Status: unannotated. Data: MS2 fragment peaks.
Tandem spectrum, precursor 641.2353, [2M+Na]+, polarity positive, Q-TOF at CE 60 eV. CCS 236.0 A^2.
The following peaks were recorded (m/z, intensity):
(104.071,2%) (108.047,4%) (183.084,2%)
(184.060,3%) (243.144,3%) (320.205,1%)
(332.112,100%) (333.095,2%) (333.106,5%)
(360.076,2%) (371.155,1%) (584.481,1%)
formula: C16H15N5O2
smiles: COc1ccc(CC(=O)Nc2nnc(-c3ccccn3)[nH]2)cc1
